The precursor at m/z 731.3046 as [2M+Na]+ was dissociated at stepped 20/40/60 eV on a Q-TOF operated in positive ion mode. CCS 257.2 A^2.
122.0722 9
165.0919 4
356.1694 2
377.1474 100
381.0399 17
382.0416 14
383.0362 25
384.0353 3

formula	C20H22N2O4
fragments	377.1474 C20H22N2NaO4+; 165.0919 C10H13O2+
smiles	COc1ccc(CCN(C)C(=O)COc2ccc(C#N)cc2)cc1OC
